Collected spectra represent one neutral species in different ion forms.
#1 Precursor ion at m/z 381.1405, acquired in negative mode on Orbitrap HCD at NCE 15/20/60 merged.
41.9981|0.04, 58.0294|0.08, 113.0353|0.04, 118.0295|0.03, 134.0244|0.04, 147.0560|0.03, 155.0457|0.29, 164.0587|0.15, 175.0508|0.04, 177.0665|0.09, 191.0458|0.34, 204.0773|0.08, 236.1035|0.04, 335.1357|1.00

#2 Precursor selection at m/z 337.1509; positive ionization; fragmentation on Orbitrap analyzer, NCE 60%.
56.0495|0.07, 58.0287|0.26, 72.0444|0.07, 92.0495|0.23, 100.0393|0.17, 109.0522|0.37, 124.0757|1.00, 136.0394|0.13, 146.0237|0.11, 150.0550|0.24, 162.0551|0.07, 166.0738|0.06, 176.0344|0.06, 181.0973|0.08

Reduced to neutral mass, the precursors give 336.1423 from 381.1405 as [M+HCOO]-; 336.1436 from 337.1509 as [M+H]+.
Q: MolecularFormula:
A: C15H20N4O5
Q: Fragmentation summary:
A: from the [M+H]+ precursor, 150.0550 C8H8NO2+; 124.0757 C7H10NO+; 100.0393 C4H6NO2+; 92.0495 C6H6N+; 58.0287 C2H4NO+
Q: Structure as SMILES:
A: CNC(=O)c1ccc(OC)c(NC(=O)CNC(=O)CNC(C)=O)c1
